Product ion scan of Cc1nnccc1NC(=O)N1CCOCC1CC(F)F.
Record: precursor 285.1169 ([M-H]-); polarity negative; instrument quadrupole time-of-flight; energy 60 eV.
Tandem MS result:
80.0511(8);81.0461(5);108.0568(100);118.0396(4);132.0558(5);134.0352(14)
